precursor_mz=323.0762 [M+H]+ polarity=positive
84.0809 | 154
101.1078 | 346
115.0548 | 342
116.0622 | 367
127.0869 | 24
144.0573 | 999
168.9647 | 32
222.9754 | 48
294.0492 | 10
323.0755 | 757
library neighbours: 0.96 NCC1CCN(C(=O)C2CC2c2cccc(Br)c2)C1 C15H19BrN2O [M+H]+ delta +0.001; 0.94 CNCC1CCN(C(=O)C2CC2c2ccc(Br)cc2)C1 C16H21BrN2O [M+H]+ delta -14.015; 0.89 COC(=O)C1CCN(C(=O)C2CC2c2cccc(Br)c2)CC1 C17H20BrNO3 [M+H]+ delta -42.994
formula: C15H19BrN2O
smiles: NCC1CCN(C(=O)C2CC2c2ccc(Br)cc2)C1
name: 1-{1-[2-(4-bromophenyl)cyclopropanecarbonyl]pyrrolidin-3-yl}methanamine
instrument: Bruker timsTOF Pro 2
collision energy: 20/40/60 eV combined
ccs: 176.8
